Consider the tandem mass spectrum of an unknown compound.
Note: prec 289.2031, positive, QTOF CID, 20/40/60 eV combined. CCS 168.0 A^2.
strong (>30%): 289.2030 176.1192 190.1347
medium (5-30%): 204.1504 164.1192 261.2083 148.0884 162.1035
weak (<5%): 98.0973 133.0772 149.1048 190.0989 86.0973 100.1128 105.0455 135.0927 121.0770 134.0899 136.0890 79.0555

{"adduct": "[M+H]+", "formula": "C16H24N4O", "smiles": "CCCN1CCCN(c2ncc3c(n2)CCCC3)CC1=O"}
